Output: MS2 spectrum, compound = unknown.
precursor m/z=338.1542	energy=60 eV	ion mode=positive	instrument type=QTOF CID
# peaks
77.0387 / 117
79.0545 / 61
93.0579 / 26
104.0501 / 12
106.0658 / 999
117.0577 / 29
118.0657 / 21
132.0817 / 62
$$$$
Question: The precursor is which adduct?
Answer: [M+H]+
Question: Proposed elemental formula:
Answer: C16H23N3O3S
Question: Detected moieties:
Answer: alcohol; aniline nitrogen; sulfonamide; benzene ring; imidazole
Question: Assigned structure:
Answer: CCC(O)CN(c1ccccc1)S(=O)(=O)c1c[nH]c(C(C)C)n1
